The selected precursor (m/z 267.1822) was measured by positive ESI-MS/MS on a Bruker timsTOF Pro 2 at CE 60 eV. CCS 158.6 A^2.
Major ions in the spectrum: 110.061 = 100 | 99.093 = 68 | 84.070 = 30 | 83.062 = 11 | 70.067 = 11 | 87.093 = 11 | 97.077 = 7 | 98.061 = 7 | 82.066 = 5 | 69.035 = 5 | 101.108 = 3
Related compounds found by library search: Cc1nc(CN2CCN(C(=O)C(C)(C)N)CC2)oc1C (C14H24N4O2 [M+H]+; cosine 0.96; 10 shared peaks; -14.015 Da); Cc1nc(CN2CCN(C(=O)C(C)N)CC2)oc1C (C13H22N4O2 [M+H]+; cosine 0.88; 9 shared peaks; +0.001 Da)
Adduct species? [M+H]+
What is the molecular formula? C13H22N4O2
Annotated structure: c1(CN2CCN(C(=O)CNC)CC2)nc(C)c(C)o1
